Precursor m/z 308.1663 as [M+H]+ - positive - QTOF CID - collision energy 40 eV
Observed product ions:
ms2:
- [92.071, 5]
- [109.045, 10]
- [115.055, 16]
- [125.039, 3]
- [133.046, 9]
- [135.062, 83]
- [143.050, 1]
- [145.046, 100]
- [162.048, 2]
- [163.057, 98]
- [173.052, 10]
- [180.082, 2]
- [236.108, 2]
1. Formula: C17H22FNO3
2. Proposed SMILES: O=C(NCC(O)COCC1CC1)C1CC1c1ccccc1F
